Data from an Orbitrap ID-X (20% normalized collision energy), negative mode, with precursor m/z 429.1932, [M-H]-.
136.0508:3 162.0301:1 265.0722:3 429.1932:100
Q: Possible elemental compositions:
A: C25H26N4O3 (0.0 ppm), C25H34O2S2 (+1.1 ppm), C19H40Cl2N2S2 (-1.2 ppm), C17H36ClN2O6P (+1.2 ppm), C19H31ClF4N2O2 (-1.3 ppm); 70 CHNOPSFCl formulas within 5 ppm
Q: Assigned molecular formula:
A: C25H26N4O3
Q: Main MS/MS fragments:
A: 265.0722 C14H9N4O2-
Q: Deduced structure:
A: CCCCCOc1ccc(C2Nc3ccccc3C(=O)N2NC(=O)c2ccncc2)cc1
